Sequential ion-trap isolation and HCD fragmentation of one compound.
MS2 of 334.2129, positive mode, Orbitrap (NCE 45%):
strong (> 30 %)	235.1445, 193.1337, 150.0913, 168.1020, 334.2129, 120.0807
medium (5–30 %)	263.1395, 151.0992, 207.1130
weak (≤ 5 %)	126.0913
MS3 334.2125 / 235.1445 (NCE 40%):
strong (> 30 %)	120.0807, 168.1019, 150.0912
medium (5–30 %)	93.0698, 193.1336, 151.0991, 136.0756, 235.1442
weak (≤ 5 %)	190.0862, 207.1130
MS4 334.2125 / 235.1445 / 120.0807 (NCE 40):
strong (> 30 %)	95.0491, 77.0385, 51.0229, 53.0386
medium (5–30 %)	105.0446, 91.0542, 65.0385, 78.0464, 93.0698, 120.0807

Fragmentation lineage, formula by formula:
C18H28N3O3+, minus C5H9NO gives C13H19N2O2+, minus C5H9NO2 gives C8H10N+
{"adduct": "[M+H]+", "formula": "C18H27N3O3", "name": "4-[(4-methoxy-3,5-dimethylpyridin-2-yl)methyl]-2-(pyrrolidine-1-carbonyl)morpholine", "smiles": "COc1c(C)cnc(CN2CCOC(C(=O)N3CCCC3)C2)c1C"}
